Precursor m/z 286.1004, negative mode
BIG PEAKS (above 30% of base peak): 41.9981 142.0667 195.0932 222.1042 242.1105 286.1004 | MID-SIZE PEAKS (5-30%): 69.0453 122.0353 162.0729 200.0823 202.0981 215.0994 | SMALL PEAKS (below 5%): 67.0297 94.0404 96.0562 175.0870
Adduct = [M-H]-
Neutral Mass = 287.1081
Formula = C12H15F2N3O3
Fragments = 242.1105 C11H14F2N3O-, 222.1042 C11H13FN3O-, 195.0932 C10H12FN2O-, 122.0353 C5H4N3O-, 41.9981 CNO-
Neutral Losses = CO2 (carbon dioxide) to 242.1105
Rdbe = 6
Smiles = O=C(O)Cn1cc(NC(=O)C2CCC(F)(F)CC2)cn1
Instrument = Orbitrap ID-X
Collision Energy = NCE 20/30/60 merged
